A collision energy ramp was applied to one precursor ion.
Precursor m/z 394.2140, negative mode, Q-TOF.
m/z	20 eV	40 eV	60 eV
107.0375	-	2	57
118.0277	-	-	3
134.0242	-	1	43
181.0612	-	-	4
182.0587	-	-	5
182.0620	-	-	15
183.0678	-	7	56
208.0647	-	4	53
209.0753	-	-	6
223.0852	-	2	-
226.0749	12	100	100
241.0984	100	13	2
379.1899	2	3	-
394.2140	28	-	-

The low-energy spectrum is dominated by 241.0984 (C14H13N2O2-), the high-energy spectrum by 226.0749 (C13H10N2O2-).
1. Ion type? [M-H]-
2. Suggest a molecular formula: C23H29N3O3
3. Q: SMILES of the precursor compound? COc1ccc(Nc2ccccc2C(=O)NCCC(=O)N2CCCCCC2)cc1
